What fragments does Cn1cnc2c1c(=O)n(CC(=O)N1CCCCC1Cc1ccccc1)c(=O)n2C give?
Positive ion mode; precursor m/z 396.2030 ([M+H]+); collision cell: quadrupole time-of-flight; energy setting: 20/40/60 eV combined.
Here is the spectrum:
mz,intensity,formula
396.203,140,C21H26N5O3+
221.067,396,C9H9N4O3+
193.073,999,C8H9N4O2+
176.144,148,C12H18N+
165.078,68,C7H9N4O+
136.051,42,
122.072,28,
108.056,22,
